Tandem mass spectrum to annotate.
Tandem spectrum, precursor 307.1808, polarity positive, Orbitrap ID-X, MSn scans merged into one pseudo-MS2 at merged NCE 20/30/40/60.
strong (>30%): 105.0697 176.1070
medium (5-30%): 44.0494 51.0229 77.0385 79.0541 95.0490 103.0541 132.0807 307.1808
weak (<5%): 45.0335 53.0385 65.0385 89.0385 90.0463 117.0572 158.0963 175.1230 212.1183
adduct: [M+H]+
formula: C20H22N2O
smiles: Cc1cccc(CC(=O)NCCn2c(C)cc3ccccc32)c1
